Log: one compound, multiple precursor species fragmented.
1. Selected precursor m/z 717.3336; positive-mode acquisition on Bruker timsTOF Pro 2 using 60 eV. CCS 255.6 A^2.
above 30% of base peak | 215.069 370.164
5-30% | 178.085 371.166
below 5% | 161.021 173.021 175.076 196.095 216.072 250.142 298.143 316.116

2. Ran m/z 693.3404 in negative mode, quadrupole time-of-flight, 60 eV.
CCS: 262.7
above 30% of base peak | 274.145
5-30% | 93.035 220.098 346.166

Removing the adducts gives 347.1722 from 717.3336 as [2M+Na]+; 347.1738 from 693.3404 as [2M-H]-.
Formula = C19H25NO5
Fragments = from the [2M+Na]+ precursor, 370.164 C19H25NNaO5+; 196.095 C8H15NNaO3+; 178.085 C8H13NNaO2+
Smiles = O=C(O)CCN(C(=O)c1ccccc1OCC1CC1)C1CCOCC1
